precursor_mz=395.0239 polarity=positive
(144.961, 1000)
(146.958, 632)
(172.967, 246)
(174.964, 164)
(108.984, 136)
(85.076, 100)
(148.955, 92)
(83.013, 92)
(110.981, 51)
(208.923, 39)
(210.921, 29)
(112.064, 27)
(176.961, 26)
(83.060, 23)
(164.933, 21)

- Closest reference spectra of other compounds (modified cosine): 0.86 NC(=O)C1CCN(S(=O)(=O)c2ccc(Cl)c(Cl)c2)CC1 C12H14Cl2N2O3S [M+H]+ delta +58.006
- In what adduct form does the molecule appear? [M+H]+
- What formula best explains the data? C14H16Cl2N2O5S
- Assign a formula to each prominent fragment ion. 144.961 C6H3Cl2+, 108.984 C6H2Cl+, 85.076 C4H9N2+
- Neutral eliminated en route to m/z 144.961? C8H14N2O5S
- What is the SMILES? CC(C(=O)O)C(=O)N1CCN(S(=O)(=O)c2cc(Cl)ccc2Cl)CC1
- Identified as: 3-[4-(2,5-dichlorobenzenesulfonyl)piperazin-1-yl]-2-methyl-3-oxopropanoic acid
- Instrument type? Bruker timsTOF Pro 2
- Which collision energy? 60 eV
- CCS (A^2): 182.5
